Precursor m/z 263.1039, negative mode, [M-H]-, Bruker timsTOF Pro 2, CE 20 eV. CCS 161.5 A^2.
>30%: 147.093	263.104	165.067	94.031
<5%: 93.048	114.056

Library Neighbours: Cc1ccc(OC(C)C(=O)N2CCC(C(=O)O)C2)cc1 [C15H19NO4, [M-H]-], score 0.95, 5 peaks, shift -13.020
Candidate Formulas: C13H16N2O4 (+0.6 ppm), C12H21ClO4 (-6.3 ppm), C13H19ClF2O (+7.3 ppm); 18 CHNOPSFCl formulas within 10 ppm
Formula: C13H16N2O4
Precursor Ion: C13H15N2O4-
Fragments: 165.067 C8H9N2O2-; 147.093 C9H11N2-; 94.031 C5H4NO-
Smiles: C(=O)(C(C)Oc1cccnc1)N1CCC(C(=O)O)C1
